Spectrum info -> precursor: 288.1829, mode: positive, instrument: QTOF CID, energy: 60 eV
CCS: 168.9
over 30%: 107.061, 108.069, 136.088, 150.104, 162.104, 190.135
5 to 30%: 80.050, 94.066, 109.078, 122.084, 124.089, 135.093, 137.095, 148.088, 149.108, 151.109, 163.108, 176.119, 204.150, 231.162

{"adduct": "[M+H]+", "formula": "C15H21N5O", "groups": "piperidine; pyrimidine", "smiles": "Cc1cc(N2CCCC(Cc3noc(C)n3)C2)nc(C)n1"}
